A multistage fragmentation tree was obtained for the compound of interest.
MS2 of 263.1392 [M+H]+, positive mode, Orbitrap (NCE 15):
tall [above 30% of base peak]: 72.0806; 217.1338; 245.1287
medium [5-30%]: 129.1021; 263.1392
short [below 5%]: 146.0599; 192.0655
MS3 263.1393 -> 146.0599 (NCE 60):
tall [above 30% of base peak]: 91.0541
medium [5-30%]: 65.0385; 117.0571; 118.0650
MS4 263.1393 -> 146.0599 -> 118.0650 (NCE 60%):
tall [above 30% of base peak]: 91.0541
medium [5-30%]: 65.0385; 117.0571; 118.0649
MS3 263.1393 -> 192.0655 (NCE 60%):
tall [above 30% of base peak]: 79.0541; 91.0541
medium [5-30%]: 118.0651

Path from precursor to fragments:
C14H19N2O3+ -(C5H11NO2)-> C9H8NO+ -(CO)-> C8H8N+
C14H19N2O3+ -(C4H9N)-> C10H10NO3+
Question: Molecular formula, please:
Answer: C14H18N2O3
Question: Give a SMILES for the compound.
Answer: O=C(NCC(=O)N1CCCC1)C(O)c1ccccc1
